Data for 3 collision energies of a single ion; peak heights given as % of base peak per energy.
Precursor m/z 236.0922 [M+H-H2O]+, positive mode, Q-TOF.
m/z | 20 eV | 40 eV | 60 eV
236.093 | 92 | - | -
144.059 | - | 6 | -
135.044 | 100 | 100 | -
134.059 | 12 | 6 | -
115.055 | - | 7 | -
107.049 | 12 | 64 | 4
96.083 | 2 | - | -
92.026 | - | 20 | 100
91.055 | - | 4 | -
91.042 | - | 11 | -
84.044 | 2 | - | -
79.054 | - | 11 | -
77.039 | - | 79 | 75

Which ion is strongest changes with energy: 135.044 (C8H7O2+) at the low end, 92.026 (C6H4O+) at the high end.
- Major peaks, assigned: 135.044 C8H7O2+; 134.059 C8H8NO+; 107.049 C7H7O+; 92.026 C6H4O+; 91.042 C6H5N+; 79.054 C6H7+; 77.039 C6H5+
- Which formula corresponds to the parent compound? C12H15NO5
- Output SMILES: COc1cccc(C(=O)NCC(C)(O)C(=O)O)c1
- Proper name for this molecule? 2-hydroxy-3-[(3-methoxyphenyl)formamido]-2-methylpropanoic acid
